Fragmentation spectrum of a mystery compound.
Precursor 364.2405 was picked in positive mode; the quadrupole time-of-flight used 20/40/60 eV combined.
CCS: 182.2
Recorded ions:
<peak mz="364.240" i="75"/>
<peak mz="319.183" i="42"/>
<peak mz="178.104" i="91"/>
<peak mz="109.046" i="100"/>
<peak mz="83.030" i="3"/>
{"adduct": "[M+H]+", "formula": "C20H30FN3O2", "groups": "amide; tertiary amine; benzene ring; pyrrolidine; aryl fluoride", "smiles": "CN(C)C1(CNC(=O)C2CCCN2Cc2ccc(F)cc2)CCOCC1", "name": "N-{[4-(dimethylamino)oxan-4-yl]methyl}-1-[(4-fluorophenyl)methyl]pyrrolidine-2-carboxamide"}
